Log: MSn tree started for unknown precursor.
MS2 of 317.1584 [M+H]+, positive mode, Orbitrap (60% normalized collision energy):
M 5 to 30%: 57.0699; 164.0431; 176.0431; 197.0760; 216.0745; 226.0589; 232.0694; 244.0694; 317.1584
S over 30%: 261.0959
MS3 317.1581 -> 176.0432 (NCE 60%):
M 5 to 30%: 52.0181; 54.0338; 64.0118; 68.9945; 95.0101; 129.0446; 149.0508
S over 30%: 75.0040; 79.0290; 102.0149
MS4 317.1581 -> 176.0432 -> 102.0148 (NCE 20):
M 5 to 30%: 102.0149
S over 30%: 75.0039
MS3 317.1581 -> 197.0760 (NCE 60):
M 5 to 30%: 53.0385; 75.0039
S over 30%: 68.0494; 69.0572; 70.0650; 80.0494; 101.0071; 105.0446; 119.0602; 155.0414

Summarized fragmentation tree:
C14H20F3N4O+ -(C8H15NO)-> C6H5F3N3+
What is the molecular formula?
C14H19F3N4O
Give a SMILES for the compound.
CC(C)(C)NC(=O)C1CCN(c2cc(C(F)(F)F)ncn2)C1
Compound:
N-tert-butyl-1-[6-(trifluoromethyl)pyrimidin-4-yl]pyrrolidine-3-carboxamide
